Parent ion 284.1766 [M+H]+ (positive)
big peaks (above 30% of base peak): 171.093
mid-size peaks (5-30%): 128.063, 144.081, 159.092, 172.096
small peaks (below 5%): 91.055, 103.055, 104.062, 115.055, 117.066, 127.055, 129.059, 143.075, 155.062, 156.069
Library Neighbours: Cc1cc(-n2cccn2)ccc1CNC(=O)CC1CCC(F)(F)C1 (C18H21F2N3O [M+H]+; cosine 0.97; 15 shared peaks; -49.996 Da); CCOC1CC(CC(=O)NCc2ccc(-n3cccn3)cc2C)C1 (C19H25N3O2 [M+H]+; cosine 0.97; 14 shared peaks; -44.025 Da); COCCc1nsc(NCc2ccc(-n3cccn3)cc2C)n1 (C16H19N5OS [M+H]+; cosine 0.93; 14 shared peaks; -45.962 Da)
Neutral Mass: 283.1685
Formula: C17H21N3O
Fragments: 171.093 C11H11N2+; 159.092 C10H11N2+; 156.069 C10H8N2+; 144.081 C10H10N+; 103.055 C8H7+
Diagnostic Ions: 91.055 = benzyl/tropylium
Smiles: Cc1cc(-n2cccn2)ccc1CNC(=O)C(C)C1CC1
Name: 2-cyclopropyl-N-{[2-methyl-4-(1H-pyrazol-1-yl)phenyl]methyl}propanamide
Instrument: Bruker timsTOF Pro 2
Collision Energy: stepped 20/40/60 eV
Ccs: 177.5
